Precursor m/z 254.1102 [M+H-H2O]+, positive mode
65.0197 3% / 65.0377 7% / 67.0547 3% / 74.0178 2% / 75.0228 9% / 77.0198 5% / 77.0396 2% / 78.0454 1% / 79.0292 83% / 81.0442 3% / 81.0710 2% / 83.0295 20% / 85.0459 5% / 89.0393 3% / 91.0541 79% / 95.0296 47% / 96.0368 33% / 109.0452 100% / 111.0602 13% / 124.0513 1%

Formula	C12H15F2N3O2
Rdbe	6
Groups	amide, alcohol
Smiles	O=C(NCC1(O)CCC(F)(F)CC1)c1cnccn1
Instrument	Bruker timsTOF Pro 2
Collision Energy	60 eV
Ccs	153.1
